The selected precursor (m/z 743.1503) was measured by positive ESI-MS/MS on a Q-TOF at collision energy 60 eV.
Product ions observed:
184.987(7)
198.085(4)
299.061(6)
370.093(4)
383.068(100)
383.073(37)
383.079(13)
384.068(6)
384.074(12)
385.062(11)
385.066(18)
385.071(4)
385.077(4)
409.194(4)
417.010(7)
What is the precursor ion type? [2M+Na]+
Formula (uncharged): C17H17ClN4OS
Identify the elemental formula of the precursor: C34H34Cl2N8NaO2S2+
In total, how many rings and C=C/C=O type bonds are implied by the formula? 11
